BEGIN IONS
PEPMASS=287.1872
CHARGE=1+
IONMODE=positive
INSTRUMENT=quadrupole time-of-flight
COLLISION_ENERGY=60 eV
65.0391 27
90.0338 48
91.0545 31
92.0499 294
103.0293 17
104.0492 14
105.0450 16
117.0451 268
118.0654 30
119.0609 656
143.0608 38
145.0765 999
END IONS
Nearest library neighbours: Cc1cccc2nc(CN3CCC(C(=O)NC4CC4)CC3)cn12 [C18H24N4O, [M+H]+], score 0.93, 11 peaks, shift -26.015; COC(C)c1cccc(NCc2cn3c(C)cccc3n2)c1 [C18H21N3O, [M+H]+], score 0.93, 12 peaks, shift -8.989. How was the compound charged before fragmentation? [M+H]+. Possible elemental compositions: C16H22N4O (+2.0 ppm), C14H27N2O2P (-3.8 ppm), C10H24F2N4O3 (-6.0 ppm); 11 CHNOPSFCl formulas within 10 ppm. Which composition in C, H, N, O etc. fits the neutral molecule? C16H22N4O. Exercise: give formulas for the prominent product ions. 145.0765 C9H9N2+, 143.0608 C9H7N2+, 119.0609 C7H7N2+, 118.0654 C8H8N+, 117.0451 C7H5N2+, 92.0499 C6H6N+, 91.0545 C7H7+. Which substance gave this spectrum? 1-[({5-methylimidazo[1,2-a]pyridin-2-yl}methyl)amino]cyclohexane-1-carboxamide. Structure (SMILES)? Cc1cccc2nc(CNC3(C(N)=O)CCCCC3)cn12.
